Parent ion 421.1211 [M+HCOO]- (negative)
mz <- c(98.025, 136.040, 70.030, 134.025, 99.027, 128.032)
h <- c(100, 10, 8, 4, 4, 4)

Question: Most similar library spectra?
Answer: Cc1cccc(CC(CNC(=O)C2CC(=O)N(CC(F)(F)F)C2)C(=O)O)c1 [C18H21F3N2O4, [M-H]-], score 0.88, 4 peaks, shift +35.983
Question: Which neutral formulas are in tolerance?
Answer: C19H18F2N2O4 (-1.5 ppm), C25H16N2O2 (+4.6 ppm), C15H25F4O2PS (-5.3 ppm), C9H22ClFN8O3S (+5.5 ppm); 133 CHNOPSFCl formulas within 10 ppm
Question: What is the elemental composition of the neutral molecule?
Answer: C19H18F2N2O4
Question: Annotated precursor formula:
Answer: C20H19F2N2O6-
Question: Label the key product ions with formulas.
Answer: 136.040 C7H6NO2-; 134.025 C7H4NO2-; 128.032 C6H4F2N-; 98.025 C4H4NO2-; 70.030 C3H4NO-
Question: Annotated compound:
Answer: 1-(3,5-difluorophenyl)-N-[(4-hydroxy-3-methoxyphenyl)methyl]-5-oxopyrrolidine-3-carboxamide
Question: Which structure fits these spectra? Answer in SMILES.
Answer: C1C(=O)N(c2cc(F)cc(F)c2)CC1C(=O)NCc1ccc(O)c(OC)c1
Question: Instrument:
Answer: Bruker timsTOF Pro 2
Question: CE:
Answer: 60 eV
Question: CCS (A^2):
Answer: 195.0
